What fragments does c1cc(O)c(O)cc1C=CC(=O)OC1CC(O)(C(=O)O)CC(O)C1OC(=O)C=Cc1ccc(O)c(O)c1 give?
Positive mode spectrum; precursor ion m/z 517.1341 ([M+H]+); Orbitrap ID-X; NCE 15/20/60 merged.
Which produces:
strong, 30-100% | 163.0391 [C9H7O3+]
medium, 5-30% | 89.0384 [C7H5+], 117.0334 [C8H5O+], 135.0440 [C8H7O2+], 145.0284 [C9H5O2+], 499.1266
weak, 0-5% | 107.0491 [C7H7O+], 319.0824 [C16H15O7+], 337.0942
